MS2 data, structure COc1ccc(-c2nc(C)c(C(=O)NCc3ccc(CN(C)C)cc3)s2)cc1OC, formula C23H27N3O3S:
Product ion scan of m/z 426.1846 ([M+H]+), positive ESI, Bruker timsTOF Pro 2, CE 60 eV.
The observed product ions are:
mz[148.040]=8 mz[163.063]=100 mz[193.032]=28 mz[219.035]=7 [C11H9NO2S+] mz[220.043]=24 [C11H10NO2S+] mz[234.059]=57 [C12H12NO2S+] mz[236.069]=13 mz[262.054]=18 [C13H12NO3S+]
CCS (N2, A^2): 201.2
